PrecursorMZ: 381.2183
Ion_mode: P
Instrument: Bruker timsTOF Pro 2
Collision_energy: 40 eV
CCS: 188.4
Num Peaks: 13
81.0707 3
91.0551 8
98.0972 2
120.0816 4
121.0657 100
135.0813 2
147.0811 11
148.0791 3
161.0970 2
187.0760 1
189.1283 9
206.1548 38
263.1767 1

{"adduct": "[M+H]+", "candidate_formulas": "C23H28N2O3 (+2.7 ppm), C14H33N6O2PS (-3.4 ppm), C15H33ClN6OS (-3.9 ppm), C15H32N4O5S (+4.4 ppm), C19H24N8O (+9.8 ppm); 51 CHNOPSFCl formulas within 10 ppm", "formula": "C23H28N2O3", "precursor_ion": "C23H29N2O3+", "fragments": "206.1548 C13H20NO+; 147.0811 C10H11O+; 121.0657 C8H9O+", "diagnostic_ions": "91.0551 = benzyl/tropylium", "rdbe": "11", "smiles": "COc1ccc(C2CCCCCN2C(=O)CNC(=O)Cc2ccccc2)cc1"}
